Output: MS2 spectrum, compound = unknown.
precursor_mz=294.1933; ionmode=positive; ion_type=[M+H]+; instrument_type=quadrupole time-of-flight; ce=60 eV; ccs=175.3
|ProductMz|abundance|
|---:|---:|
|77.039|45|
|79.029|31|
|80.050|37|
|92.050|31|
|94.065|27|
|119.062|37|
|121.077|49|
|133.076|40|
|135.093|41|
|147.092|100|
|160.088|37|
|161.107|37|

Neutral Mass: 293.1852
Precursor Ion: C14H24N5O2+
Fragments: 133.076 C8H9N2+, 119.062 C7H7N2+, 80.050 C5H6N+
Formula: C14H23N5O2
Rdbe: 6
Groups: amide, alcohol, tertiary amine, piperazine
Smiles: CC1CN(c2ccc(C(=O)NCCO)nn2)CC(C)N1C
Name: N-(2-hydroxyethyl)-6-[(3R,5S)-3,4,5-trimethylpiperazin-1-yl]pyridazine-3-carboxamide
